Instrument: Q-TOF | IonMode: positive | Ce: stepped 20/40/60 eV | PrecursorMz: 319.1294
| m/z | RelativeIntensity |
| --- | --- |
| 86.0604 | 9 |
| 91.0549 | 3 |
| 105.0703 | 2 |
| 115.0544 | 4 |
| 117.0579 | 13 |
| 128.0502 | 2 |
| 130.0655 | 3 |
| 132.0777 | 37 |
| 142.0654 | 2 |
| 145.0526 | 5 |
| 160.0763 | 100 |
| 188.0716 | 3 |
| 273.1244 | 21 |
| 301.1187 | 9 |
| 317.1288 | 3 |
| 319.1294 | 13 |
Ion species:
[M+H]+
Exact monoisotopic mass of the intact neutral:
318.1216
Best-matching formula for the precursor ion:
C16H19N2O5+
Q: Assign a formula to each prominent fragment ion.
301.1187 C16H17N2O4+, 273.1244 C15H17N2O3+, 160.0763 C10H10NO+, 117.0579 C8H7N+, 86.0604 C4H8NO+
The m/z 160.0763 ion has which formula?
C10H10NO+
Which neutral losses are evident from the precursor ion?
H2O (water) to 301.1187, CH2O2 (formic acid (or H2O + CO)) to 273.1244
Which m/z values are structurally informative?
91.0549 = benzyl/tropylium
What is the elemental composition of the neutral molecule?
C16H18N2O5
Note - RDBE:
9
Contained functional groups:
carboxylic acid, amide, lactam, benzene ring, morpholine
So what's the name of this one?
4-(1-methyl-2-oxo-1,2,3,4-tetrahydroquinoline-4-carbonyl)morpholine-3-carboxylic acid
2D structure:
CN1C(=O)CC(C(=O)N2CCOCC2C(=O)O)c2ccccc21
